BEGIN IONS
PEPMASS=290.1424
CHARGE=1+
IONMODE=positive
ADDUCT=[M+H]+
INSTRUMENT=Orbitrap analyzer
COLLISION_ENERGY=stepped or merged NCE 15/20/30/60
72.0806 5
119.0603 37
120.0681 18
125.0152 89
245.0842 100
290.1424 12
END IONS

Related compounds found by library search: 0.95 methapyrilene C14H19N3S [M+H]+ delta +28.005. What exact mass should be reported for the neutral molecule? 289.1346. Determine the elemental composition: C16H20ClN3. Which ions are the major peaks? 245.0842 C14H14ClN2+; 125.0152 C7H6Cl+; 120.0681 C7H8N2+; 119.0603 C7H7N2+; 72.0806 C4H10N+. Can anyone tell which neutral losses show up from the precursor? C2H7N (dimethylamine or ethylamine) to 245.0842. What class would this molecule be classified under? Benzenoids > Benzene and substituted derivatives > Benzylamines. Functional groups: tertiary amine; benzene ring; pyridine; aryl chloride. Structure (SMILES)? CN(C)CCN(Cc1ccc(Cl)cc1)c1ccccn1. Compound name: Chloropyramine.
